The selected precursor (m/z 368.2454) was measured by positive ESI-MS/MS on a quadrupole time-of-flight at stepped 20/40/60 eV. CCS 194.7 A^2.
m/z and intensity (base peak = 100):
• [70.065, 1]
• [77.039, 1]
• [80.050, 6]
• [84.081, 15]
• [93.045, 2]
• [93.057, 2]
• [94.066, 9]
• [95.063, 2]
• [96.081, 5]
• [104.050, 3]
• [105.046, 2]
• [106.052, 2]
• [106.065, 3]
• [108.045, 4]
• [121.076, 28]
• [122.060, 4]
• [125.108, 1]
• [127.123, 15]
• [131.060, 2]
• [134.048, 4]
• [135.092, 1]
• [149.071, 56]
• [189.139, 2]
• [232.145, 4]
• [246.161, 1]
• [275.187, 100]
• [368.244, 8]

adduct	[M+H]+
formula	C21H29N5O
smiles	CN(C(=O)C1CC1c1cnn(C)c1)C1CCN(CCc2ccncc2)CC1
